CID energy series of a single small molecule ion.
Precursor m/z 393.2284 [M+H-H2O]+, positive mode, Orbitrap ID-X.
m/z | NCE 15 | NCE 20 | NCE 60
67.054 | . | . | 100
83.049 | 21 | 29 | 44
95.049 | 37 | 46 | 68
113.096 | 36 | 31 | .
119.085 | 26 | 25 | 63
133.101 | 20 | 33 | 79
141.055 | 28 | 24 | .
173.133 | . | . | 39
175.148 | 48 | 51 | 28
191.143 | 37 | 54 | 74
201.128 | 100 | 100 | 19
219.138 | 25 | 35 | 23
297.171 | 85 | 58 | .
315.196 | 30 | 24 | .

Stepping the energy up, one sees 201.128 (C14H17O+) lose its lead to 67.054 (C5H7+).
Formula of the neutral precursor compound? C22H34O7. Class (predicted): Prenol lipids / Triterpenoids. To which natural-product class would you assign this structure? Terpenoids; Diterpenoids. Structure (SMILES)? C=CC1(C)CC(=O)C2(O)C(C)(O1)C(OC(C)=O)C(O)C1C(C)(C)CCC(O)C12C. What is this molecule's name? forskolin.
